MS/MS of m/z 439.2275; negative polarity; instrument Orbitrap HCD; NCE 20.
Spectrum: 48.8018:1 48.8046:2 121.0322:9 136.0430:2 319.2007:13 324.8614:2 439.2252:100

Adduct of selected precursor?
[M-H]-
Candidate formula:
C22H36N2O5S
Which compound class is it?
Carboxylic acids and derivatives / Amino acids, peptides, and analogues
Compound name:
tirofiban
Any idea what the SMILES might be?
CCCCS(=O)(=O)NC(Cc1ccc(OCCCCC2CCNCC2)cc1)C(=O)O
